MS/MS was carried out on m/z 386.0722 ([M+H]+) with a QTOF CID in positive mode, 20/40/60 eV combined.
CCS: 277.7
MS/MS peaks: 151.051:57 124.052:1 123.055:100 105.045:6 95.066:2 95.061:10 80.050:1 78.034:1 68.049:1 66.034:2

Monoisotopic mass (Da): 385.0652
Which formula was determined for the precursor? C19H17ClN3O2S+
Write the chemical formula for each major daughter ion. 151.051 C7H7N2O2+; 123.055 C6H7N2O+; 105.045 C6H5N2+; 95.061 C5H7N2+
Peak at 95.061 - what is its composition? C5H7N2+
What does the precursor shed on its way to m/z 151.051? C12H10ClNS
Deduce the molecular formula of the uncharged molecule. C19H16ClN3O2S
Compute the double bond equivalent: 13
Q: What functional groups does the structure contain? amide; benzene ring; aryl chloride
Any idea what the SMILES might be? Cc1ccc(=O)n(CC(=O)Nc2ccc(Sc3ccccc3Cl)cc2)n1
